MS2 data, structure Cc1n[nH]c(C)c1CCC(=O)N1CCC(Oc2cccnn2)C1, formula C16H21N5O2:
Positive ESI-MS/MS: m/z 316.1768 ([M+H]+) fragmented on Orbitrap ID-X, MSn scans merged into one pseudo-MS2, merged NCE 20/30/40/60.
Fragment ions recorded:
316.1768 <46.4>
220.1446 <38.8>
189.1026 <2.0>
166.0975 <5.0>
151.0865 <81.0>
149.0710 <5.1>
121.0760 <5.1>
109.0759 <63.8>
97.0759 <46.8>
97.0395 <10.7>
95.0602 <3.0>
82.0650 <2.1>
70.0650 <100.0>
68.0494 <7.8>
56.0494 <3.0>
55.0178 <79.8>
42.0338 <13.0>
